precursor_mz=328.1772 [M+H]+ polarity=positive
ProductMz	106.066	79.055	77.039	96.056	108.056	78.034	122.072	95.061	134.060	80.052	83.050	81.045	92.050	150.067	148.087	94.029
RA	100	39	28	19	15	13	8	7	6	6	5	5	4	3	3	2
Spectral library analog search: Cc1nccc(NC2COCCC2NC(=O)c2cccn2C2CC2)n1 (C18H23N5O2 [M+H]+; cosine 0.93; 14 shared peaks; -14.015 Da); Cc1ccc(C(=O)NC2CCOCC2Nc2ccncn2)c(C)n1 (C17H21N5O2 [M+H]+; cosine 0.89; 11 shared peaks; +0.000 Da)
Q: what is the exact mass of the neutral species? 327.1695
Candidate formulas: C14H30FNO2S2 (-0.8 ppm), C17H21N5O2 (+1.2 ppm), C12H24F3N5S (-1.6 ppm), C17H29NOS2 (+2.6 ppm), C11H26ClN5O4 (+7.9 ppm); 30 CHNOPSFCl formulas within 10 ppm
Which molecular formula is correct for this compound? C17H21N5O2
Top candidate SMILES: O=C(NC1CCOCC1Nc1ccncn1)c1cccn1C1CC1
Instrument: Bruker timsTOF Pro 2
CE: 60 eV
Collision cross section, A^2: 183.3
